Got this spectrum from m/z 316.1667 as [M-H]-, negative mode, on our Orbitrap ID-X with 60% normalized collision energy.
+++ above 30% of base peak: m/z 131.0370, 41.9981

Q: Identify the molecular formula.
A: C17H23N3O3
Q: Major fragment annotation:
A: 41.9981 CNO-
Q: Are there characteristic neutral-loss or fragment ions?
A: 41.9981 = cyanate
Q: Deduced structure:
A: c1(-c2onc(C)c2NC(=O)NC(C)(C)C(C)(C)O)ccccc1
